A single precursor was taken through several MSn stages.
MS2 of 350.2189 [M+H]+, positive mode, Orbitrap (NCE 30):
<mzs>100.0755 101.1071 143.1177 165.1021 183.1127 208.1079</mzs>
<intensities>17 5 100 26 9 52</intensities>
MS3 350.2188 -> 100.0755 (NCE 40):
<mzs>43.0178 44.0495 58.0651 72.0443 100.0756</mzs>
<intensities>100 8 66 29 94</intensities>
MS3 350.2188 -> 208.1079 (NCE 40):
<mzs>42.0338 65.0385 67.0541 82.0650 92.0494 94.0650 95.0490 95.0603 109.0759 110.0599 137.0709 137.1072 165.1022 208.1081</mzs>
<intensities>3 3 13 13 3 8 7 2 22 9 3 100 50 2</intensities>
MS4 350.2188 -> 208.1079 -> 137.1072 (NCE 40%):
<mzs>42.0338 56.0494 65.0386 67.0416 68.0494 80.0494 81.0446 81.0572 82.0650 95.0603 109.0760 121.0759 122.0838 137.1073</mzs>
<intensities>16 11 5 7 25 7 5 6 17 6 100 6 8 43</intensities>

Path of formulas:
C17H28N5O3+ -(C12H18N4O2)-> C5H10NO+
C17H28N5O3+ -(C7H14N2O)-> C10H14N3O2+ -(C2HNO2)-> C8H13N2+
1. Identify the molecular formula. C17H27N5O3
2. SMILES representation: CCc1n[nH]c(=O)c(CNC(=O)N2CCCN(C(C)=O)CC2)c1CC
